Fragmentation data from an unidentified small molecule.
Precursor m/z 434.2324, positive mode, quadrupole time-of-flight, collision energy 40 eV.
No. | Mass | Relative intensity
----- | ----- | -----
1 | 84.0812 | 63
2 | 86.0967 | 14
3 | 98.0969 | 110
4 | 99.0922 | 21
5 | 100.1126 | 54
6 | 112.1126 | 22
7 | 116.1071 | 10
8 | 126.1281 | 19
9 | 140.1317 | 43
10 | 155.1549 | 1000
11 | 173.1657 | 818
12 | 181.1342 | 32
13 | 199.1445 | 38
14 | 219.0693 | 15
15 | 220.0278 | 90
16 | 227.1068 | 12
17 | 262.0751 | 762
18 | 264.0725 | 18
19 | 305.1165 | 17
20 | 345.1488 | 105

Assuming [M+H]+, what neutral mass results? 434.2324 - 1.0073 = 433.2251 Da.
Formula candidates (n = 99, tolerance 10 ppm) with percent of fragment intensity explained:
C15H31F4N7OS +1.0 ppm, 97%
C19H35N3O6S +1.1 ppm, 96%
C22H32ClN5O2 +1.5 ppm, 96%
C21H32N5O3P +2.0 ppm, 99%
C20H28FN7O3 +3.1 ppm, 99%
Candidates C22H32ClN5O2 and C21H32N5O3P share identical fragment coverage; final call C22H32ClN5O2 (+1.5 ppm, RDBE 9).
What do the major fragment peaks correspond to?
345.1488 C18H22ClN4O+, loss of C4H11NO
262.0751 C13H13ClN3O+, loss of C9H20N2O
220.0278 C10H7ClN3O+, loss of C12H26N2O
173.1657 C9H21N2O+, loss of C13H12ClN3O
155.1549 C9H19N2+, loss of C13H14ClN3O2
98.0969 C6H12N+, loss of C16H21ClN4O2
84.0812 C5H10N+, loss of C17H23ClN4O2
The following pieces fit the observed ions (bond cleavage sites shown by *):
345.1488 *CCN(CC(*)C)C(=O)Nc1cnn(-c2ccccc2Cl)c1C(C)C
262.0751 *C(=O)Nc1cnn(-c2ccccc2Cl)c1C(C)C
220.0278 *C(=O)Nc1cnn(-c2ccccc2Cl)c1*
173.1657 *N1CCN(CC(C)(C)O)C(C)C1
These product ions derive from CC(C)c1c(NC(=O)N2CCN(CC(C)(C)O)C(C)C2)cnn1-c1ccccc1Cl, molecular formula C22H32ClN5O2.
